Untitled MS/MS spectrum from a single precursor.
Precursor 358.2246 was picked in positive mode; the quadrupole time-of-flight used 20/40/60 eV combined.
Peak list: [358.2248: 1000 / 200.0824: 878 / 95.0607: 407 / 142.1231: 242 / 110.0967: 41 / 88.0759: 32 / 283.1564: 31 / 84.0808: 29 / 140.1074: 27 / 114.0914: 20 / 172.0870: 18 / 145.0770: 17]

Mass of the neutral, [M+H]+ basis: 358.2246 - 1.0073 = 357.2173 Da
Of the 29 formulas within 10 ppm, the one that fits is C19H27N5O2 (+2.4 ppm, RDBE 9).
What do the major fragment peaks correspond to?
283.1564 C16H19N4O+, loss of C3H9NO
200.0824 C11H10N3O+, loss of C8H18N2O
142.1231 C8H16NO+, loss of C11H12N4O
110.0967 C7H12N+, loss of C12H16N4O2
95.0607 C5H7N2+, loss of C14H21N3O2
88.0759 C4H10NO+, loss of C15H18N4O
Match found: C19H27N5O2 / COCCN1CCC(NC(=O)c2ccc(-n3nc(C)cc3C)nc2)CC1
